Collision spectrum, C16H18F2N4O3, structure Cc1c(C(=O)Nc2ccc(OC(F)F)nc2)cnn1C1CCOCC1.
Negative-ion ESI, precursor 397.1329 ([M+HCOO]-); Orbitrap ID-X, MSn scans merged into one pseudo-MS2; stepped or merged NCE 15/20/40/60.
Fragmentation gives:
Large (>30%): 165.1031 / 351.1271
Medium (5-30%): 80.0502 / 81.0455 / 107.0612 / 108.0327 / 135.0925 / 159.0371
